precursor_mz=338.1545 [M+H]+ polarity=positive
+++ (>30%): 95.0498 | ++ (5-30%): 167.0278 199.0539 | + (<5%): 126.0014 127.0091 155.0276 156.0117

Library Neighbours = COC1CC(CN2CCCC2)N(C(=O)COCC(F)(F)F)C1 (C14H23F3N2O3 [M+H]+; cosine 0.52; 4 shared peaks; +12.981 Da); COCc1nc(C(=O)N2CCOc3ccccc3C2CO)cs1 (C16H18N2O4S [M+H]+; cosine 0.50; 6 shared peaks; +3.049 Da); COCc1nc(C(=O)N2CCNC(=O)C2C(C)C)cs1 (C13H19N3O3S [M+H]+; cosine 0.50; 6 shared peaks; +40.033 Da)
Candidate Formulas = C21H20FNO2 (-1.7 ppm), C14H17F2N7O (+2.8 ppm), C16H23N3O3S (+3.6 ppm); 45 CHNOPSFCl formulas within 10 ppm
Formula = C16H23N3O3S
Precursor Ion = C16H24N3O3S+
Fragments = 167.0278 C7H7N2OS+, 95.0498 C6H7O+
Groups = amide, methoxy, tertiary amine, furan, thiazole
Smiles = COCc1nc(C(=O)N(CCN(C)C)Cc2ccc(C)o2)cs1
Name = N-[2-(dimethylamino)ethyl]-2-(methoxymethyl)-N-[(5-methylfuran-2-yl)methyl]-1,3-thiazole-4-carboxamide
Instrument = Bruker timsTOF Pro 2
Collision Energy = 40 eV
Ccs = 181.4
